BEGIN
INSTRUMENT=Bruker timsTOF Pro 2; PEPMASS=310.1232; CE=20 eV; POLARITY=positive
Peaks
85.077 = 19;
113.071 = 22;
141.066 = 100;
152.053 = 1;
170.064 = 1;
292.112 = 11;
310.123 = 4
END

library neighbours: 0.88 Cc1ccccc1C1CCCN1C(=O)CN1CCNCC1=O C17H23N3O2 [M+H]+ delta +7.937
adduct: [M+H]+
formula: C14H19N3O3S
smiles: C1(c2cccs2)CN(C(=O)CN2CCNCC2=O)CCO1
